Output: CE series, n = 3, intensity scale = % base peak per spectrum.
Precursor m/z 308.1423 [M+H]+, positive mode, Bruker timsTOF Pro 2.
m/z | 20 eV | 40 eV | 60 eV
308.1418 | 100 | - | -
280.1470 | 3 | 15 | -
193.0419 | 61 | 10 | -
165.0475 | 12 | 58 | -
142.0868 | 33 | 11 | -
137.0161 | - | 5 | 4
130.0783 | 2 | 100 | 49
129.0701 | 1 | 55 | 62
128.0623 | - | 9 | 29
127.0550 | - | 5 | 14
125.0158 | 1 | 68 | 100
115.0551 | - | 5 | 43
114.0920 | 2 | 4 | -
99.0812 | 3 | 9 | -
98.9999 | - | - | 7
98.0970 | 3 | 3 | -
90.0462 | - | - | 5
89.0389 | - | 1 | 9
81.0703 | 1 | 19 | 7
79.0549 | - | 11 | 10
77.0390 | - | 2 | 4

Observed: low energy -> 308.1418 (C17H23ClNO2+) base peak; high energy -> 125.0158 (C7H6Cl+) base peak.
{"formula": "C17H22ClNO2", "smiles": "O=C(N1CCC(CO)CC1)C1(Cc2cccc(Cl)c2)CC1", "name": "(1-{1-[(3-chlorophenyl)methyl]cyclopropanecarbonyl}piperidin-4-yl)methanol"}
